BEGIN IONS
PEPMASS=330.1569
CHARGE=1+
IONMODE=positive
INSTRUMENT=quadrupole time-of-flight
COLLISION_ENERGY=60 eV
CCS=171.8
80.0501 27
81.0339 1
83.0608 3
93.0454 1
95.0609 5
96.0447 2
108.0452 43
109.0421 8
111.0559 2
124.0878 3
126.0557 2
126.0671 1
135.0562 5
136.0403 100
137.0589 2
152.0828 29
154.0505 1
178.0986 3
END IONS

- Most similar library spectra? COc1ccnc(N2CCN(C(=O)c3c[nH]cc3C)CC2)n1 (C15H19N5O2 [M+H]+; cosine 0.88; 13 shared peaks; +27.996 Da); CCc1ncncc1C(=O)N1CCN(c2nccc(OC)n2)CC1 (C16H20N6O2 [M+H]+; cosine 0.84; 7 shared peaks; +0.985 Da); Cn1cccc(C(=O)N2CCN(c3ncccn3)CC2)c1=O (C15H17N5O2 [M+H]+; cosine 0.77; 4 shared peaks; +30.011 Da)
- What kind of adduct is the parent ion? [M+H]+
- Formula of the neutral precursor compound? C16H19N5O3
- Write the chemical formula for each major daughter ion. 178.0986 C9H12N3O+, 152.0828 C7H10N3O+, 136.0403 C7H6NO2+, 135.0562 C7H7N2O+, 108.0452 C6H6NO+, 95.0609 C5H7N2+, 83.0608 C4H7N2+, 80.0501 C5H6N+
- Give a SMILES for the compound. COc1ccnc(N2CCN(C(=O)c3ccc(C)[nH]c3=O)CC2)n1
